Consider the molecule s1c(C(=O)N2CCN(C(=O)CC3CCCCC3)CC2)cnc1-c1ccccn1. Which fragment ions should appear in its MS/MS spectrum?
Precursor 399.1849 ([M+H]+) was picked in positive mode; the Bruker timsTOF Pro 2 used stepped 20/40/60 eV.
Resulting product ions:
399.1855 (511), 277.0942 (47), 275.0965 (690), 232.0538 (31), 191.0103 (61), 189.0123 (999), 161.0175 (496), 97.1018 (96)
